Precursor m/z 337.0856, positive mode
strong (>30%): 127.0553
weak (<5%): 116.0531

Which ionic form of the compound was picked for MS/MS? [M+H]+
Exact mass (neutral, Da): 336.0780
Which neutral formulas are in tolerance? C15H16N2O5S (+1.0 ppm), C11H19ClF2O7 (-1.2 ppm), C13H18F2N2O2S2 (+1.6 ppm), C20H13FO4 (-4.4 ppm); 102 CHNOPSFCl formulas within 10 ppm
Suggest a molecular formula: C15H16N2O5S
Give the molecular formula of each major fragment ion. 127.0553 C10H7+
Elucidated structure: O=S(=O)(NCCC(=O)OCC(N)=O)c1ccc2ccccc2c1
Chemical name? carbamoylmethyl 3-(naphthalene-2-sulfonamido)propanoate
MS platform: Bruker timsTOF Pro 2
CE: 60 eV
CCS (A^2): 242.5
